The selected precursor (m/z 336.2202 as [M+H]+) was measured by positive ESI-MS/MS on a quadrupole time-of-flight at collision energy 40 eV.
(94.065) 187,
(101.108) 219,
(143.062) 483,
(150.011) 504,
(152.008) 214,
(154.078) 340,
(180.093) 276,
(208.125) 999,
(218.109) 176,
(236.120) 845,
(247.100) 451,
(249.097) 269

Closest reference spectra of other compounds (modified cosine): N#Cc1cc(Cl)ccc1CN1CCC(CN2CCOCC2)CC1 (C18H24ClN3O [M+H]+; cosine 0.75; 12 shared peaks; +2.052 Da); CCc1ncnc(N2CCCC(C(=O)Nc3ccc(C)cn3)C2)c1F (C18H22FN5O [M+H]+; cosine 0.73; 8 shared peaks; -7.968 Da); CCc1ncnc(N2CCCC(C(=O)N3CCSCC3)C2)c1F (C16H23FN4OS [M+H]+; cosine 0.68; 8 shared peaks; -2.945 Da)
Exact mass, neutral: 335.2121
What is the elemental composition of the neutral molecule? C17H26FN5O
Assigned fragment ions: 247.100 C12H12FN4O+, 236.120 C12H15FN3O+, 218.109 C12H13FN3+, 208.125 C11H15FN3+, 180.093 C9H11FN3+, 154.078 C7H9FN3+, 101.108 C5H13N2+, 94.065 C6H8N+
Assigned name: 4-ethyl-5-fluoro-6-[3-(4-methylpiperazine-1-carbonyl)piperidin-1-yl]pyrimidine
Which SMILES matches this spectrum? C1CN(C)CCN1C(=O)C1CCCN(c2ncnc(CC)c2F)C1
